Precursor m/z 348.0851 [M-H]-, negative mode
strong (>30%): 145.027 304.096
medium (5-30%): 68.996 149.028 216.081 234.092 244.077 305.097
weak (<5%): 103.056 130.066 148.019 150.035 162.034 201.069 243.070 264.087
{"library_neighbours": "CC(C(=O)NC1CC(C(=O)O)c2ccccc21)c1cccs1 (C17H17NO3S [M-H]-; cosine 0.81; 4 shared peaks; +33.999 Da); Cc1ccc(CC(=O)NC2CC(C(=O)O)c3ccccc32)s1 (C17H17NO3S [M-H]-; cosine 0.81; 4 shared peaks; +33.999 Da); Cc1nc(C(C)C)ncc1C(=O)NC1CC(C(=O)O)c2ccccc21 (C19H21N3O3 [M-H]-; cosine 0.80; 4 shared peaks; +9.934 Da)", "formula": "C18H14F3NO3", "smiles": "O=C(O)c1ccc2c(c1)CN(C(=O)c1ccccc1C(F)(F)F)CC2", "instrument": "Bruker timsTOF Pro 2", "collision_energy": "40 eV", "ccs": "183.4"}
